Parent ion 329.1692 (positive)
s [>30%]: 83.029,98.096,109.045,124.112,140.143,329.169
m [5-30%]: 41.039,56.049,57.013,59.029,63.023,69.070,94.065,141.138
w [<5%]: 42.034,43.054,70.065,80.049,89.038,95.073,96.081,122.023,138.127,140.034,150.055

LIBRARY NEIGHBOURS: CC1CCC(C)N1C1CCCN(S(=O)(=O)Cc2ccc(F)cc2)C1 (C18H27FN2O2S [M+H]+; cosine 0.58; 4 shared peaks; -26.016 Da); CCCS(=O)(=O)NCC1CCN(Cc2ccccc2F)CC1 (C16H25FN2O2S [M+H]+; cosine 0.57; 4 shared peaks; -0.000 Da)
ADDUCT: [M+H]+
NEUTRAL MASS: 328.1621
CANDIDATE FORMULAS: C16H25FN2O2S (-0.5 ppm), C9H25N6O5P (-1.5 ppm), C9H25FN8S2 (-2.6 ppm), C9H22F2N8OS (+4.2 ppm); 22 CHNOPSFCl formulas within 5 ppm
FORMULA: C16H25FN2O2S
SMILES: CC(C)N1CCC(CNS(=O)(=O)Cc2ccc(F)cc2)CC1
INSTRUMENT: Orbitrap ID-X, MSn scans merged into one pseudo-MS2
COLLISION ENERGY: merged NCE 20/40/45/60
